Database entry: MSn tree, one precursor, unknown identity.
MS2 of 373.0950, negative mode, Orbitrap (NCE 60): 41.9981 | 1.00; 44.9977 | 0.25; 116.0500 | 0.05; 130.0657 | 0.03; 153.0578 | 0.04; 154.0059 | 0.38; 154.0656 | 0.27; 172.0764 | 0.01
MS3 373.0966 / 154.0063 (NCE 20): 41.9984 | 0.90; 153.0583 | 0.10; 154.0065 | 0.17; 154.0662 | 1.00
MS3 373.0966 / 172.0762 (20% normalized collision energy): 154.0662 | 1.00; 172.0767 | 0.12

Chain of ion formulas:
C19H18ClN2O4-, minus C12H13NO3 gives C7H5ClNO-
C19H18ClN2O4-, minus C8H8ClNO3 gives C11H10NO-
- How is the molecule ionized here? [M+HCOO]-
- Molecular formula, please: C18H17ClN2O2
- Predicted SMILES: O=C(NC(CO)Cc1c[nH]c2ccccc12)c1ccc(Cl)cc1
